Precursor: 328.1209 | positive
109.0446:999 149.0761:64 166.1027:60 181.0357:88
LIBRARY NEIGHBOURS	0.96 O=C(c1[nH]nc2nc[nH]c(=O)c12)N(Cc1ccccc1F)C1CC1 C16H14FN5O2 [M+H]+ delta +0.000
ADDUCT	[M+H]+
NEUTRAL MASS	327.1132
CANDIDATE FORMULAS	C13H23F2NO2S2 (-0.6 ppm), C16H14FN5O2 (+1.4 ppm), C13H15F2N5O3 (-2.1 ppm), C15H19ClFN3O2 (-4.2 ppm); 22 CHNOPSFCl formulas within 5 ppm
FORMULA	C16H14FN5O2
DIAGNOSTIC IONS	109.0446 = fluorobenzyl
SMILES	O=C(c1[nH]nc2c(=O)[nH]cnc12)N(Cc1ccccc1F)C1CC1
NAME	N-cyclopropyl-N-[(2-fluorophenyl)methyl]-7-oxo-1H,6H,7H-pyrazolo[4,3-d]pyrimidine-3-carboxamide
INSTRUMENT	Orbitrap ID-X
COLLISION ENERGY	NCE 30
